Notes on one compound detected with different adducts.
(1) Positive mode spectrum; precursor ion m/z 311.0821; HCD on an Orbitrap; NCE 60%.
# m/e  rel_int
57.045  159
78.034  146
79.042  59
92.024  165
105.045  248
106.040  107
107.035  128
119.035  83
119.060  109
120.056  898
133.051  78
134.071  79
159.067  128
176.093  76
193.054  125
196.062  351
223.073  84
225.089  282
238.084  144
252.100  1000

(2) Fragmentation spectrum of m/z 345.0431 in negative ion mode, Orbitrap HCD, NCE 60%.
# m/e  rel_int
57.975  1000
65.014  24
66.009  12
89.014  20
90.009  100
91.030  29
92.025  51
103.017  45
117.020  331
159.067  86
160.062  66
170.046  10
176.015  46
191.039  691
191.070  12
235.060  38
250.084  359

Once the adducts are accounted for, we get 310.0748 from 311.0821 as [M+H]+, 310.0737 from 345.0431 as [M+Cl]-.
{"formula": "C13H10N8S", "fragments": "from the [M+H]+ precursor, 193.054 C8H9N4S+; 159.067 C8H7N4+; 106.040 C5H4N3+; 92.024 C4H2N3+; 78.034 C5H4N+", "smiles": "Cn1c(Sc2ncc(C#N)c(N)n2)nnc1-c1ccncc1", "name": "4-amino-2-{[4-methyl-5-(4-pyridinyl)-4H-1,2,4-triazol-3-yl]sulfanyl}-5-pyrimidinecarbonitrile"}
